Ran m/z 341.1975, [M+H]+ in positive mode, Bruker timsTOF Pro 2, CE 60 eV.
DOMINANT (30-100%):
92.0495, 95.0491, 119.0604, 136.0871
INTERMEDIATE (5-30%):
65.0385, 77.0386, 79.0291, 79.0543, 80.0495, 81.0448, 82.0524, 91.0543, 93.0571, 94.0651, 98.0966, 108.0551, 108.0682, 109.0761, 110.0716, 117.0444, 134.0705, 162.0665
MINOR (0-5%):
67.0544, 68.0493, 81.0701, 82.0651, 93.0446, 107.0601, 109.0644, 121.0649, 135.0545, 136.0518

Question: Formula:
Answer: C19H24N4O2
Question: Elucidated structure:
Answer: c1cc(NC(=O)N2CCCCCC2c2ccc(C)o2)nnc1C1CC1
